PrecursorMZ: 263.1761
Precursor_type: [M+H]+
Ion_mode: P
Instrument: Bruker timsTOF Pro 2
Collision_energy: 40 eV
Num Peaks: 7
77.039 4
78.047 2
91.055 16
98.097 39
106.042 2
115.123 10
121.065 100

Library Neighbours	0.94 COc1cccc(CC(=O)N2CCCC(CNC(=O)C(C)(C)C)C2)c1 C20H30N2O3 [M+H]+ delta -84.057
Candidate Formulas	C8H22N8S (0.0 ppm), C12H23FN2O3 (-1.7 ppm), C15H22N2O2 (+2.7 ppm), C8H19FN8O (+8.5 ppm); 7 CHNOPSFCl formulas within 10 ppm
Formula	C15H22N2O2
Fragments	121.065 C8H9O+, 115.123 C6H15N2+, 98.097 C6H12N+, 91.055 C7H7+, 77.039 C6H5+
Diagnostic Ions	91.055 = benzyl/tropylium, 77.039 = phenyl
Smiles	COc1cccc(CC(=O)N2CCCC(CN)C2)c1
